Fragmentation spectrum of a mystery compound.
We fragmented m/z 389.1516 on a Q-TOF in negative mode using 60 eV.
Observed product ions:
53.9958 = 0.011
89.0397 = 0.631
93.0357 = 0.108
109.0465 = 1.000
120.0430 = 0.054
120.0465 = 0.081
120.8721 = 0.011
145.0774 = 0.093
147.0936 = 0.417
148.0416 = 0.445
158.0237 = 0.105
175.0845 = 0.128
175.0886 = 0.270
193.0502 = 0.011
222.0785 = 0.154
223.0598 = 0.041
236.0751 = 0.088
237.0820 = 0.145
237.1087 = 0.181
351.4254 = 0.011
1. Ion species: [M+HCOO]-
2. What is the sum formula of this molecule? C19H21FN2O3
3. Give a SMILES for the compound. c1cc(F)c(C(=O)NCc2cccc(OCC(=O)NCC)c2)cc1C
